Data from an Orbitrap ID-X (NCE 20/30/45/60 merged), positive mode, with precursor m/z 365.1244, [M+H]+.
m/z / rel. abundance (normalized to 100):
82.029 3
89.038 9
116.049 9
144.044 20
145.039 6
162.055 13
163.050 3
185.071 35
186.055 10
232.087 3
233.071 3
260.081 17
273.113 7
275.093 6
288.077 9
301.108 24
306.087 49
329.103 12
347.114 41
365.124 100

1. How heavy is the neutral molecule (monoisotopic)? 364.1172
2. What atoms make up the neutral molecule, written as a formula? C19H16N4O4
3. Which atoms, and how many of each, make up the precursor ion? C19H17N4O4+
4. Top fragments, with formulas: 347.114 C19H15N4O3+; 329.103 C19H13N4O2+; 301.108 C18H13N4O+
5. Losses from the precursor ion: H2O (water) to 347.114, H4O2 (two waters) to 329.103
6. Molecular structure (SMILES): OC(=O)c1cccc(Nc2nc(C)cc(Nc3ccccc3C(=O)O)n2)c1
